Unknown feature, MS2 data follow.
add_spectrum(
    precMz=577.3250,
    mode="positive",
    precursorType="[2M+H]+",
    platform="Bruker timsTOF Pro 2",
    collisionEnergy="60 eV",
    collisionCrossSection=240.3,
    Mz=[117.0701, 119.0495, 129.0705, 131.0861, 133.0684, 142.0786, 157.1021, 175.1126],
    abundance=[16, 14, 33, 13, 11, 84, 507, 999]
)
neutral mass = 288.1586
precursor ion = C30H41N8O4+
fragments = 175.1126 C12H15O+; 157.1021 C12H13+; 142.0786 C11H10+; 129.0705 C10H9+
formula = C15H20N4O2
rdbe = 8
groups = amide; benzene ring
smiles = C(NC(=O)c1ccccc1CC(C)(C)C)c1n[nH]c(=O)[nH]1
